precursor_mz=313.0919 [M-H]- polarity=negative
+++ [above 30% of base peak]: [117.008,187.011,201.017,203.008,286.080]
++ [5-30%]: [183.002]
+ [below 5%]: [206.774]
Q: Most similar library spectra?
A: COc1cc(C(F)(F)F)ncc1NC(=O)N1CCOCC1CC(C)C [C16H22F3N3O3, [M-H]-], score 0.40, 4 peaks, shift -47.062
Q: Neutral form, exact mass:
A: 314.0991
Q: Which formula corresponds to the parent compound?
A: C13H13F3N4O2
Q: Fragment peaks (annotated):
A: 286.080 C12H11F3N3O2-
Q: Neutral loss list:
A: CHN (hydrogen cyanide) to 286.080
Q: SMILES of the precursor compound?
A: NC(=O)C1C(C)OCCN1c1nc(C(F)(F)F)ccc1C#N
Q: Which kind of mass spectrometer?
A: Bruker timsTOF Pro 2
Q: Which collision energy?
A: 60 eV
Q: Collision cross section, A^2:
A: 170.0
